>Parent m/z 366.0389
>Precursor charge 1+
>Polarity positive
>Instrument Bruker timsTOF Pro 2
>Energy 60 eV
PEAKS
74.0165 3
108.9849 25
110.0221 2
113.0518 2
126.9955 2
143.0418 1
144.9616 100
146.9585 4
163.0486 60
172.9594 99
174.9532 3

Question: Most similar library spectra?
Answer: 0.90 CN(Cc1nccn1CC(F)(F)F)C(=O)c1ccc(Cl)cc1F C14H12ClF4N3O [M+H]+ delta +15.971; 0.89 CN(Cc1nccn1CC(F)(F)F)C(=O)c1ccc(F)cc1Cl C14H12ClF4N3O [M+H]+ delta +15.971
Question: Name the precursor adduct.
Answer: [M+H]+
Question: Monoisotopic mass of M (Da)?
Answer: 365.0310
Question: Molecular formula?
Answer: C14H12Cl2F3N3O
Question: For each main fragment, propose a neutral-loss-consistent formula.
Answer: 163.0486 C6H6F3N2+
Question: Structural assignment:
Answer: CN(Cc1nccn1CC(F)(F)F)C(=O)c1cccc(Cl)c1Cl
